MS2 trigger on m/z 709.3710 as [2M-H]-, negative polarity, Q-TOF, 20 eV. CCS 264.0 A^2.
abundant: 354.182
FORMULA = C20H25N3O3
